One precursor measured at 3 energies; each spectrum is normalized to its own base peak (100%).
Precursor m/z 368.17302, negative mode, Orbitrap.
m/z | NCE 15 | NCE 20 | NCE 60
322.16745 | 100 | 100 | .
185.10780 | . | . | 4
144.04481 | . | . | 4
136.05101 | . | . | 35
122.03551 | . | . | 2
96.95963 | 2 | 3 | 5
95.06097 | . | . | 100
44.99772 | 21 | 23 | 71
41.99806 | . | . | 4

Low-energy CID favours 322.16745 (C18H20N5O-), whereas high-energy CID favours 95.06097 (C5H7N2-).
ADDUCT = [M+HCOO]-
FRAGMENTS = 322.16745 C18H20N5O-, 136.05101 C6H6N3O-, 95.06097 C5H7N2-
FORMULA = C18H21N5O
SMILES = Cc1cc(C)n(Cc2cccc(C(=O)Nc3c(C)n[nH]c3C)c2)n1
